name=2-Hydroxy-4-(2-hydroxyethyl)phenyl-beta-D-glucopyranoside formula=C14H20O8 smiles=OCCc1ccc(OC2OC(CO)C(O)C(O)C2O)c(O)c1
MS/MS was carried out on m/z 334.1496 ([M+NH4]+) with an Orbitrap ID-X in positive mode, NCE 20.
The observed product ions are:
MZ:85.028, intensity:12; MZ:127.039, intensity:4; MZ:137.060, intensity:100; MZ:145.049, intensity:14;
MZ:155.070, intensity:12; MZ:179.070, intensity:3; MZ:180.087, intensity:8; MZ:263.092, intensity:2
